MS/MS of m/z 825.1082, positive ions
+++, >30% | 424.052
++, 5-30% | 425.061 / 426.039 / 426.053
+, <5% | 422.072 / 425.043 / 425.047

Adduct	[2M+Na]+
Formula	C19H16ClN3O3S
Precursor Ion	C38H32Cl2N6NaO6S2+
Instrument	Bruker timsTOF Pro 2
Collision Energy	40 eV
Ccs	279.8
